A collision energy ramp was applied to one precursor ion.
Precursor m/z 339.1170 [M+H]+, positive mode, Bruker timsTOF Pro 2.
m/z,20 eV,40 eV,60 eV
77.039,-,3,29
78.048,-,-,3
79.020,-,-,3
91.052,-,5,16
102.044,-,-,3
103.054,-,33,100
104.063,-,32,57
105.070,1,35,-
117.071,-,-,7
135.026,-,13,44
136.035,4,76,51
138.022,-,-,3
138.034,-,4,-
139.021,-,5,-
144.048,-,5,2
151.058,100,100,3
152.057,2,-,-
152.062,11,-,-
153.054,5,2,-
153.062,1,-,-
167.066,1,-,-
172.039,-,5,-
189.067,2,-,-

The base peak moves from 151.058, C9H11S+, at the lowest energy to 103.054, C8H7+, at the highest.
Q: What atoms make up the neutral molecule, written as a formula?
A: C19H18N2O2S
Q: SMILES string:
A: CSCC(NC(=O)c1cc2ccccc2c(=O)[nH]1)c1ccccc1
